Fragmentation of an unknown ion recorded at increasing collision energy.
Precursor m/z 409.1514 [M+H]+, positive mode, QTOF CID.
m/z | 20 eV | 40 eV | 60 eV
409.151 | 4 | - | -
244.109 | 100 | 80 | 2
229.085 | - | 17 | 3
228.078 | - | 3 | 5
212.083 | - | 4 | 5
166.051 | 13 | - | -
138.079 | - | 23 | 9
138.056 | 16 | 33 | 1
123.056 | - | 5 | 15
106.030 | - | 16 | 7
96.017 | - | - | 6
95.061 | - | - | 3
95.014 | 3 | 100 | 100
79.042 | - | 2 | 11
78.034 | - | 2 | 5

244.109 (C13H14N3O2+) rules the low-energy spectrum, and 95.014 (C5H3O2+) rules the high-energy one.
1. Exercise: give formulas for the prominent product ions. 244.109 C13H14N3O2+, 166.051 C8H8NO3+, 138.079 C7H10N2O+, 138.056 C7H8NO2+, 123.056 C6H7N2O+, 106.030 C6H4NO+, 95.014 C5H3O2+, 79.042 C5H5N+
2. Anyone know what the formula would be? C21H20N4O5
3. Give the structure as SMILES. COc1cc(NC(=O)C(C)NC(=O)c2ccoc2)ccc1NC(=O)c1cccnc1
4. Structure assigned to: N-(4-{2-[(furan-3-yl)formamido]propanamido}-2-methoxyphenyl)pyridine-3-carboxamide
